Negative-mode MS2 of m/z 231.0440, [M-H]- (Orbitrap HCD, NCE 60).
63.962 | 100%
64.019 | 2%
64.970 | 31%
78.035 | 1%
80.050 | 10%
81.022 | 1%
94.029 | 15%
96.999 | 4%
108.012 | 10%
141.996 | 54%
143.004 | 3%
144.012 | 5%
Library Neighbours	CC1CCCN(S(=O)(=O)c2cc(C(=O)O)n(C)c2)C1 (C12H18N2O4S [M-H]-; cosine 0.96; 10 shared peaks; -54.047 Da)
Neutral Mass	232.0518
Formula	C8H12N2O4S
Rdbe	4
Smiles	CN(C)S(=O)(=O)c1cc(C(=O)O)n(C)c1
